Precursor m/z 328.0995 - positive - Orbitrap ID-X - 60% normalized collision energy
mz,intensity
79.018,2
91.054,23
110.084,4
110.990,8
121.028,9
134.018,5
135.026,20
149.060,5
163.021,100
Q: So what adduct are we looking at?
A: [M+H]+
Q: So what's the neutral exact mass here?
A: 327.0929
Q: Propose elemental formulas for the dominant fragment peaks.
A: 163.021 C9H7OS+, 135.026 C8H7S+, 91.054 C7H7+
Q: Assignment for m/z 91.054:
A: C7H7+
Q: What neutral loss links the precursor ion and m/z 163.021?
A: C9H11NO2
Q: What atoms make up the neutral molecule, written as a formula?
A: C18H17NO3S
Q: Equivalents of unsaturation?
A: 11
Q: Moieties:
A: amide, benzene ring, furan, thiophene
Q: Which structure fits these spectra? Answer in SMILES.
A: CCOc1ccc(C(=O)NCc2ccc(-c3ccsc3)o2)cc1
